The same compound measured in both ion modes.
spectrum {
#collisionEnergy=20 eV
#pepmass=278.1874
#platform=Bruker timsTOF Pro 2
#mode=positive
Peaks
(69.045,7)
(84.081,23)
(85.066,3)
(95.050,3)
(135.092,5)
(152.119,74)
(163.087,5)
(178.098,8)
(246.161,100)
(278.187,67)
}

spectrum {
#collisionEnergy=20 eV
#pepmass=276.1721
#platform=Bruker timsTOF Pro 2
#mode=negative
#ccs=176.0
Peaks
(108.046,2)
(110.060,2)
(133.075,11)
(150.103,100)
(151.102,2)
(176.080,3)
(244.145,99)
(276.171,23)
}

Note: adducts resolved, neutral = 277.1801 from 278.1874 as [M+H]+; 277.1794 from 276.1721 as [M-H]-.
Question: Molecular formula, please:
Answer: C15H23N3O2
Question: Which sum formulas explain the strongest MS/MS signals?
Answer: from the [M-H]- precursor, 244.145 C14H18N3O-; 150.103 C8H12N3-; 133.075 C8H9N2-
Question: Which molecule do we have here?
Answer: 1-[2-(1H-imidazol-2-yl)piperidin-1-yl]-2-(1-methoxycyclobutyl)ethan-1-one
Question: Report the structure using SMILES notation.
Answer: COC1(CC(=O)N2CCCCC2c2ncc[nH]2)CCC1
